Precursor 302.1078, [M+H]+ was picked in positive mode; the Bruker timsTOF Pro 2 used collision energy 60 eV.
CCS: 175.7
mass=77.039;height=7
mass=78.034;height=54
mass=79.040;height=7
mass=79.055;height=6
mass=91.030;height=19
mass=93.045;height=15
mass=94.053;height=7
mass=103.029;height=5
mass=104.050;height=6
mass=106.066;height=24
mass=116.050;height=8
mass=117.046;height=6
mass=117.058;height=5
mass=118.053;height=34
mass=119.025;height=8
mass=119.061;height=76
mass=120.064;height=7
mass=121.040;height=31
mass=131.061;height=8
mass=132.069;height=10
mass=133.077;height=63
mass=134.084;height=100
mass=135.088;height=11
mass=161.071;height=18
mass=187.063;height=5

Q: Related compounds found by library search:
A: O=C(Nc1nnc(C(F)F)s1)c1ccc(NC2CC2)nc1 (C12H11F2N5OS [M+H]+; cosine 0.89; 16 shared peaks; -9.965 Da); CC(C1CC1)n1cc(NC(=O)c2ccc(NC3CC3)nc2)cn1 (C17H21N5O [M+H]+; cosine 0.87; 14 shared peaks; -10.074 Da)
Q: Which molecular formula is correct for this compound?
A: C14H15N5OS
Q: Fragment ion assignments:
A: 134.084 C8H10N2+, 133.077 C8H9N2+, 119.061 C7H7N2+
Q: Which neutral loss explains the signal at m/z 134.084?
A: C6H6N3OS
Q: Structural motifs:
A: amide; pyridine
Q: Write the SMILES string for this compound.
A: O=C(Nc1nnc(C2CC2)s1)c1ccc(NC2CC2)nc1
